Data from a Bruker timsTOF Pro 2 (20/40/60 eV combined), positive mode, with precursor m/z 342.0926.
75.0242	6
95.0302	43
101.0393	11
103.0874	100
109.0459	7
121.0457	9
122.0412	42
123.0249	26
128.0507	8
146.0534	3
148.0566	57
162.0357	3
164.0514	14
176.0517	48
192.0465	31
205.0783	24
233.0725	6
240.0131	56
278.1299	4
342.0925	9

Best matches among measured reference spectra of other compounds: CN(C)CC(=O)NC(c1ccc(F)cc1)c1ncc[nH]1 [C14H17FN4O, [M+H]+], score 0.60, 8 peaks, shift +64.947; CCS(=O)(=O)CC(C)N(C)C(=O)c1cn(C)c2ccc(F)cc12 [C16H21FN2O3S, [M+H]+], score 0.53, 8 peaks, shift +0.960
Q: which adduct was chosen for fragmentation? [M+H]+
Mass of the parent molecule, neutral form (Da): 341.0846
Elemental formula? C14H16FN3O4S
Annotate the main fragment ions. 240.0131 C10H7FNO3S+; 176.0517 C10H7FNO+; 148.0566 C9H7FN+; 103.0874 C4H11N2O+; 95.0302 C6H4F+
List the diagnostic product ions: 109.0459 = fluorobenzyl
Compute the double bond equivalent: 8
Output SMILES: CN(C)C(=O)CNS(=O)(=O)Cc1cc(-c2ccc(F)cc2)no1
